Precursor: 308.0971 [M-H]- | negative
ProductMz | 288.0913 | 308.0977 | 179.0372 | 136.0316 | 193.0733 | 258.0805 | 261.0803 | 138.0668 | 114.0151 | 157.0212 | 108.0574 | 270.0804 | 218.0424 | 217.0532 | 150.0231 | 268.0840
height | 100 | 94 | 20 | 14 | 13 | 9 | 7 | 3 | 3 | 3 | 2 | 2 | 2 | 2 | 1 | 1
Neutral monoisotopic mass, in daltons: 309.1037
Best-fit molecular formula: C13H13F2N5O2
Can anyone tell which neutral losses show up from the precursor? FH (hydrogen fluoride) to 288.0913
Which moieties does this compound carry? amide, pyridine, aryl fluoride
Identify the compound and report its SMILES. O=C(NCC1CCOC1c1ncn[nH]1)c1ncc(F)cc1F
Instrument: Bruker timsTOF Pro 2
Which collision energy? 20 eV
CCS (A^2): 167.8
